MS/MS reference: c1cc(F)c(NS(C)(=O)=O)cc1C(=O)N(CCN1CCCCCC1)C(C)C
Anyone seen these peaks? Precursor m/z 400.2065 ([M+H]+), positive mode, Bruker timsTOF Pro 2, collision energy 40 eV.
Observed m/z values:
259.0550 [1000] C10H12FN2O3S+, 180.0697 [450], 301.1018 [210] C13H18FN2O3S+, 261.0521 [67], 222.1160 [40], 216.0123 [28] C8H7FNO3S+, 126.1276 [27] C8H16N+
CCS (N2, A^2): 197.4
